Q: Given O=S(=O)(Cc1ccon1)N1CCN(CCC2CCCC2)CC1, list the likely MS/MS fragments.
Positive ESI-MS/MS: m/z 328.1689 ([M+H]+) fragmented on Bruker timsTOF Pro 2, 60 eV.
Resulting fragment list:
strong (>30%): 99.092 [C5H11N2+]
medium (5-30%): 70.066 [C4H8N+] 84.069 [C4H8N2+] 138.129 [C9H16N+] 140.144 [C9H18N+] 183.187 [C11H23N2+]
weak (<5%): 83.061 [C4H7N2+] 85.077 [C4H9N2+] 87.092 [C4H11N2+] 110.097 [C7H12N+] 181.171 [C11H21N2+]
Ion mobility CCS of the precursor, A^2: 176.0
